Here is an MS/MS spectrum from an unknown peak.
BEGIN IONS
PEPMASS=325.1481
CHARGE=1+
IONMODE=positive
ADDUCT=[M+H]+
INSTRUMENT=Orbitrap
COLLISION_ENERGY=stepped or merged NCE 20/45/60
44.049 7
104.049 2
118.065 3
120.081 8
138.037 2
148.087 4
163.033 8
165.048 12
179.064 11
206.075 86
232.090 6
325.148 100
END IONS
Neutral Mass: 324.1409
Precursor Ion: C18H21N4S+
Fragments: 206.075 C10H12N3S+, 165.048 C8H9N2S+, 163.033 C8H7N2S+
Formula: C18H20N4S
Rdbe: 11
Groups: aniline nitrogen; benzene ring; piperazine; thiophene; pyrimidine
Smiles: Cc1sc2ncnc(N3CCN(c4ccccc4)CC3)c2c1C
